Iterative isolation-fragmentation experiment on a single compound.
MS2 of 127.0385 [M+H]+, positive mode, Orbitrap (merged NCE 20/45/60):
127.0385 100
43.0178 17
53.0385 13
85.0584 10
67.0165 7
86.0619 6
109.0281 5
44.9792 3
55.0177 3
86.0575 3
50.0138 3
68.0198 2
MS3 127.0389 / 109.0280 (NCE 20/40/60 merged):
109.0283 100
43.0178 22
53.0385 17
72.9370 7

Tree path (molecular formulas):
C6H7O3+, minus H2O gives C6H5O2+
- Which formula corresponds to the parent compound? C6H6O3
- SMILES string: Cc1occc(=O)c1O
- Can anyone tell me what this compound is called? MALTOL
- Reported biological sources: Passiflora incarnata, Cercidiphyllum japonicum, among others
